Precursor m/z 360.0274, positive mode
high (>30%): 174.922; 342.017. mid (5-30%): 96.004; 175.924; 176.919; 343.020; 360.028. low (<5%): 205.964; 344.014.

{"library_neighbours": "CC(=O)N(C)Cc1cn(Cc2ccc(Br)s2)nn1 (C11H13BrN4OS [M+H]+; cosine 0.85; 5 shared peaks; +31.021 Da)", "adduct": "[M+H]+", "formula": "C14H18BrNO3S", "fragments": "342.017 C14H17BrNO2S+, 174.922 C5H4BrS+, 96.004 C5H4S+", "neutral_losses": "H2O (water) to 342.017", "smiles": "CN(Cc1csc(Br)c1)C(=O)C1CCCC(C(=O)O)C1", "name": "3-{[(5-bromothiophen-3-yl)methyl](methyl)carbamoyl}cyclohexane-1-carboxylic acid", "instrument": "Bruker timsTOF Pro 2", "collision_energy": "20/40/60 eV combined", "ccs": "174.2"}
